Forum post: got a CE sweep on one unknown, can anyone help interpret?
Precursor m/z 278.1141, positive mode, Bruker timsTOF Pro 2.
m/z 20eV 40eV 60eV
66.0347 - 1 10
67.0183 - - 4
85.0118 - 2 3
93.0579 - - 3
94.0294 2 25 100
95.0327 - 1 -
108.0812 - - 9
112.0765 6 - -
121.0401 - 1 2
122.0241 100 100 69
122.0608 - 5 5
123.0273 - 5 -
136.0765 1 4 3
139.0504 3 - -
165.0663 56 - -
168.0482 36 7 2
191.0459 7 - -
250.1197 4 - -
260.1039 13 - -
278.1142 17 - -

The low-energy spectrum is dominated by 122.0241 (C6H4NO2+), the high-energy spectrum by 94.0294 (C5H4NO+).
Adduct	[M+H]+
Fragments	260.1039 C13H14N3O3+; 165.0663 C8H9N2O2+; 122.0241 C6H4NO2+; 94.0294 C5H4NO+
Formula	C13H15N3O4
Smiles	CC(C)N1C(=O)CC(NC(=O)c2cccnc2O)C1=O
